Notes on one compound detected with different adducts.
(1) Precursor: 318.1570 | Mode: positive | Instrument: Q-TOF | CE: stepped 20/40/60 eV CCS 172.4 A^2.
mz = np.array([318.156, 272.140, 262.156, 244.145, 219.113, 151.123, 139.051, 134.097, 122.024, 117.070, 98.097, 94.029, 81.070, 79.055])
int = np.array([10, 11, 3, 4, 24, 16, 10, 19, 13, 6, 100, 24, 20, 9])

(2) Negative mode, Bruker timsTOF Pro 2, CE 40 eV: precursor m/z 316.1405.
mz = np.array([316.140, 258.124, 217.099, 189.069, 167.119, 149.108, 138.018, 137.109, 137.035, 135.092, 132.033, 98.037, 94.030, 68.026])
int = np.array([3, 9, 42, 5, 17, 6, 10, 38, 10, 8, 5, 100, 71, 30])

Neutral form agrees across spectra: 317.1497 from 318.1570 as [M+H]+; 317.1478 from 316.1405 as [M-H]-.
Q: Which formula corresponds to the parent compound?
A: C15H19N5O3
Q: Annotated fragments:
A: from the [M-H]- precursor, 217.099 C12H13N2O2-, 137.109 C8H13N2-, 98.037 C3H4N3O-, 94.030 C5H4NO-, 68.026 C2H2N3-
Q: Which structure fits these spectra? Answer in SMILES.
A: O=C(NC1CCCCC1n1cc(CO)nn1)c1ncccc1O
